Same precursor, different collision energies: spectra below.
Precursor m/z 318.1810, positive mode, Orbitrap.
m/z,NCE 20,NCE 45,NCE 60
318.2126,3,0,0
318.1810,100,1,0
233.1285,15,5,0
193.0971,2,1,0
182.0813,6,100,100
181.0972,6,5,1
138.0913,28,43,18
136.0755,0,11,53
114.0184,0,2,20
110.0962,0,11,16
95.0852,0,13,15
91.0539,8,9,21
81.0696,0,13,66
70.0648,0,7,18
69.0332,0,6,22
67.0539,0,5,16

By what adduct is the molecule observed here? [M+H]+
Major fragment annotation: 233.1285 C13H17N2O2+; 138.0913 C8H12NO+; 136.0755 C8H10NO+; 110.0962 C7H12N+; 95.0852 C7H11+; 91.0539 C7H7+; 81.0696 C6H9+; 70.0648 C4H8N+
Formula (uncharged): C17H23N3O3
Structure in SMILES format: O=C(c1coc(C2CCCC2)n1)N1CCC(N2CCCC2=O)C1
